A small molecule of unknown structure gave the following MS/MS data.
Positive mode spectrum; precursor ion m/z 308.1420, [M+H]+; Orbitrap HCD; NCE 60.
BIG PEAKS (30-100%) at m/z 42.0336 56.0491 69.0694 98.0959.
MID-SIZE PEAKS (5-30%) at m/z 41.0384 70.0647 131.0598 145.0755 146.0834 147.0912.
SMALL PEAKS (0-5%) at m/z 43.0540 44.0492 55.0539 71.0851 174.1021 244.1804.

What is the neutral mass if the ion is [M+H]+? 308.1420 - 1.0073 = 307.1347 Da.
Elemental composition C15H21N3O2S (-2.4 ppm, RDBE 7), picked from 16 formulas within 5 ppm.
Main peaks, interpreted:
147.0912 C9H11N2+, loss of C6H11NO2S
146.0834 C9H10N2+, loss of C6H12NO2S
145.0755 C9H9N2+, loss of C6H13NO2S
131.0598 C8H7N2+, loss of C7H15NO2S
98.0959 C6H12N+, loss of C9H10N2O2S
69.0694 C5H9+, loss of C10H13N3O2S
56.0491 C3H6N+, loss of C12H16N2O2S
42.0336 C2H4N+, loss of C13H18N2O2S
41.0384 C3H5+, loss of C12H17N3O2S
Explained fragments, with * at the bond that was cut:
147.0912 *n1cnc2cc(C)c(C)cc21
146.0834 *n1cnc2cc(C)c(C)cc21
145.0755 *n1cnc2cc(C)c(C)cc21
98.0959 *N1CCC(C)CC1
Structure: Cc1cc2ncn(S(=O)(=O)N3CCC(C)CC3)c2cc1C (C15H21N3O2S).
